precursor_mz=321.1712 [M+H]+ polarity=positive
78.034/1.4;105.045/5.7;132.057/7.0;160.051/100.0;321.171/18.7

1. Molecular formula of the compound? C19H20N4O
2. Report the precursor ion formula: C19H21N4O+
3. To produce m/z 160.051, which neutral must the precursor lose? C11H15N
4. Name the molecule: 3-(2-methylphenyl)-1-{5-methylpyrazolo[1,5-a]pyrimidine-3-carbonyl}pyrrolidine
5. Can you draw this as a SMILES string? Cc1ccn2ncc(C(=O)N3CCC(c4ccccc4C)C3)c2n1
6. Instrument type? Bruker timsTOF Pro 2
7. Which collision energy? 20/40/60 eV combined
8. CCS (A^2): 178.9
